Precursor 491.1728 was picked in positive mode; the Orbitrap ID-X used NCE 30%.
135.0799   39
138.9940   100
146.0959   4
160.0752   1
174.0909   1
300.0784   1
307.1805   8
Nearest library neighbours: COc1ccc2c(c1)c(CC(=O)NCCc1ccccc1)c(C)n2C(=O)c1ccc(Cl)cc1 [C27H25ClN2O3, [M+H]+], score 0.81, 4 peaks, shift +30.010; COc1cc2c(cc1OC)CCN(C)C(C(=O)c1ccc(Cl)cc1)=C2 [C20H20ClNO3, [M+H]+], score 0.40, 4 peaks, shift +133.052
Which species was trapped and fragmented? [M+H]+
Formula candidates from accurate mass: C28H27ClN2O4 (-0.8 ppm), C23H28Cl2N6O2 (+0.9 ppm), C25H26F3N2O3P (+4.5 ppm); 184 CHNOPSFCl formulas within 5 ppm
Formula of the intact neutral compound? C28H27ClN2O4
Degrees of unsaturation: 16
Predicted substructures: amide; imide; methoxy; benzene ring; aryl chloride
Structure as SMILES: CCc1ccc(N2C(=O)CC(N(CCc3ccc(OC)cc3)C(=O)c3ccc(Cl)cc3)C2=O)cc1
